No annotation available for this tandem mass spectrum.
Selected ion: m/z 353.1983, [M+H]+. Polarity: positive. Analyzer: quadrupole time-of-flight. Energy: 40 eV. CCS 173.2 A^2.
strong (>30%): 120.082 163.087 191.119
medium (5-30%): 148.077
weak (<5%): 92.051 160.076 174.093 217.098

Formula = C20H24N4O2
Smiles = Cc1cccnc1CCNC(=O)N1CC2CC(C1)c1cccc(=O)n1C2
